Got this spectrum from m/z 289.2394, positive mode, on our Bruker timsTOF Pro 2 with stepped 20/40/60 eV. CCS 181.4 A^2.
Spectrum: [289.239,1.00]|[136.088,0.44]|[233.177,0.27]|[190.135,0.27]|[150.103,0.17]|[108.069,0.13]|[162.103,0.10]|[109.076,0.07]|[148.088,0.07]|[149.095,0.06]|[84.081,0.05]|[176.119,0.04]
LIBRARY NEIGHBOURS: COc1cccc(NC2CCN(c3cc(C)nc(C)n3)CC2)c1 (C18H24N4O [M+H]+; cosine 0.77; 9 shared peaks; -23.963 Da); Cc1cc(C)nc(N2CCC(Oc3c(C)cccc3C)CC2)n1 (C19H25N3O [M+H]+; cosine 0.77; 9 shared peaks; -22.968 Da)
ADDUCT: [M+H]+
FORMULA: C17H28N4
SMILES: C1CC(NC2CCN(c3cc(C)nc(C)n3)CC2)C1(C)C
NAME: N-(2,2-dimethylcyclobutyl)-1-(2,6-dimethylpyrimidin-4-yl)piperidin-4-amine
